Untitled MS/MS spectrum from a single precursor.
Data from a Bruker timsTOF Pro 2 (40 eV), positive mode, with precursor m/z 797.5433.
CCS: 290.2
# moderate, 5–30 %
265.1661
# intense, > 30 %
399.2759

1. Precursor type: [2M+H]+
2. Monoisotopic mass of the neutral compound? 398.2682
3. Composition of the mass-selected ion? C46H69N8O4+
4. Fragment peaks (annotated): 399.2759 C23H35N4O2+, 265.1661 C13H21N4O2+
5. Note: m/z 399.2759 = C23H35N4O2+
6. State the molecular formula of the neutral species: C23H34N4O2
7. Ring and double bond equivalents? 9
8. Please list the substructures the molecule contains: amide, pyrazole
9. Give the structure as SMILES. CN(C(=O)c1cnn(CC(=O)NC2CCCCC2)c1)C1C2CC3CC(C2)CC1C3
